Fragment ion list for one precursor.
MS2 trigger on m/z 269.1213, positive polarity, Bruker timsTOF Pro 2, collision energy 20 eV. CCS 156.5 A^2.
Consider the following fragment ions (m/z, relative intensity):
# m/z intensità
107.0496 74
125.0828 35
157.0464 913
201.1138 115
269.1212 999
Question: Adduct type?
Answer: [M+H]+
Question: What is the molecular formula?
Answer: C12H14F2N4O
Question: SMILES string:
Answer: Cc1nc(NCc2ccc(OC(F)F)cc2)n(C)n1
